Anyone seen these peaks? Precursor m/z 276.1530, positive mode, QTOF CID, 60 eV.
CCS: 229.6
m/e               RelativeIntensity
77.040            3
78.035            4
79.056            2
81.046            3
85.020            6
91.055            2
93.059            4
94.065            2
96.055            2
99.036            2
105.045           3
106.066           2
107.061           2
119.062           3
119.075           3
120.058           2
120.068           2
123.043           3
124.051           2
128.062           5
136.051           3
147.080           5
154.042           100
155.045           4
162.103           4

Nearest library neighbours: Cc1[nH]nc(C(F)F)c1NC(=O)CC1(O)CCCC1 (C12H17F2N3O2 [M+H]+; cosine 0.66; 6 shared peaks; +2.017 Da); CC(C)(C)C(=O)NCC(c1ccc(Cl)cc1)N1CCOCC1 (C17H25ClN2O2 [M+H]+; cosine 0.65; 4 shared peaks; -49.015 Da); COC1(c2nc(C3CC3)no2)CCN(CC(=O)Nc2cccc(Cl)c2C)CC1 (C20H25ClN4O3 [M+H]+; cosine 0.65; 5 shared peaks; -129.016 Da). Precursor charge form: [M+H]+. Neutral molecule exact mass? 275.1445. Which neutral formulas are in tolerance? C12H22FN3OS (-3.8 ppm), C12H19F2N3O2 (+4.3 ppm), C15H18FN3O (+8.5 ppm), C11H21N3O5 (-8.7 ppm); 12 CHNOPSFCl formulas within 10 ppm. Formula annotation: C12H19F2N3O2. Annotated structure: CCC(C)C(OC)C(=O)Nc1c(C(F)F)n[nH]c1C.
